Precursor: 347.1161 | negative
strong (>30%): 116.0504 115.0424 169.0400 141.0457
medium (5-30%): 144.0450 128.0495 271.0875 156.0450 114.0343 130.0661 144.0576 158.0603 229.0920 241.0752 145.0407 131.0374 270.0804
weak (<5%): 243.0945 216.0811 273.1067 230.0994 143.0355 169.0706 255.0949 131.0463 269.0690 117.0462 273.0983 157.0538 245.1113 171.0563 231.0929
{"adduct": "[M-H]-", "candidate_formulas": "C16H23ClF2N2S (-1.4 ppm), C19H16N4O3 (+3.3 ppm), C12H23ClF2N2O5 (-8.6 ppm), C10H24N2O9S (+9.0 ppm); 87 CHNOPSFCl formulas within 10 ppm", "formula": "C19H16N4O3", "smiles": "O=C(O)C1Cc2ccccc2CN1C(=O)c1ccc(-n2ccnn2)cc1", "name": "2-[4-(1H-1,2,3-triazol-1-yl)benzoyl]-1,2,3,4-tetrahydroisoquinoline-3-carboxylic acid", "instrument": "Bruker timsTOF Pro 2", "collision_energy": "60 eV", "ccs": "189.0"}
